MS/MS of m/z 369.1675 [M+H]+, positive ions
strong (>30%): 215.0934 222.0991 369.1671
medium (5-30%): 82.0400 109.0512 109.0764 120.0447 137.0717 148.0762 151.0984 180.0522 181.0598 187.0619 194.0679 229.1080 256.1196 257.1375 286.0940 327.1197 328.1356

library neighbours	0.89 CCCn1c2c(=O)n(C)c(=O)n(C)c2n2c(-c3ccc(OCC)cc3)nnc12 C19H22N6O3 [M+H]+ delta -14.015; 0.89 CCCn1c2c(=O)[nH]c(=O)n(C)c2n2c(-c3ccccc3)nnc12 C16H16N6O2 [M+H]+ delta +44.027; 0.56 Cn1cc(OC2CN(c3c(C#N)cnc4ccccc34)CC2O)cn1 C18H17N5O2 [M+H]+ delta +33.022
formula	C18H20N6O3
smiles	CCCn1c2c(=O)[nH]c(=O)n(C)c2n2c(-c3ccc(OCC)cc3)nnc12
instrument	Bruker timsTOF Pro 2
collision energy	20/40/60 eV combined
ccs	190.3
